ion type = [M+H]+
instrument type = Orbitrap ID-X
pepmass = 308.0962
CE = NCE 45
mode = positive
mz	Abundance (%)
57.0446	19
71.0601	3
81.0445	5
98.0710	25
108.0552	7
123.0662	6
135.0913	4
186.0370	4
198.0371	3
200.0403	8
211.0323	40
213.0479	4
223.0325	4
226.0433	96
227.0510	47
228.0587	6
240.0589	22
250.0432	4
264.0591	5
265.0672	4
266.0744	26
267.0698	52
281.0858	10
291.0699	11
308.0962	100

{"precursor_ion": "C16H14N5S+", "fragments": "291.0699 C16H11N4S+, 211.0323 C12H7N2S+, 98.0710 C4H8N3+", "formula": "C16H13N5S", "rdbe": "13", "groups": "aniline nitrogen, benzene ring, thiophene, pyrazole, pyrimidine", "name": "5-methyl-2-(5-phenylthieno[2,3-d]pyrimidin-4-yl)pyrazol-3-amine", "smiles": "c1cccc(-c2csc3ncnc(-n4nc(C)cc4N)c23)c1"}
